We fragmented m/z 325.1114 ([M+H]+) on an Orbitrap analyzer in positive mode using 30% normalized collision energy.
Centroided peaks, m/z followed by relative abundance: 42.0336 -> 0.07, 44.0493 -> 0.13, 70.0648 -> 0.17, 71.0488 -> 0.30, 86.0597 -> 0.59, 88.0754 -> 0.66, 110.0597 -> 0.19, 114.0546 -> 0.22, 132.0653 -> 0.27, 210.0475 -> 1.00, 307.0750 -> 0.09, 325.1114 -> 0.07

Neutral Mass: 324.1034
Precursor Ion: C14H15F2N4O3+
Fragments: 210.0475 C9H6F2N3O+; 114.0546 C5H8NO2+; 88.0754 C4H10NO+; 86.0597 C4H8NO+; 71.0488 C4H7O+
Formula: C14H14F2N4O3
Rdbe: 9
Groups: urea; benzene ring
Smiles: O=C(Nc1ccc(-c2noc(C(F)F)n2)cc1)N1CCCCO1
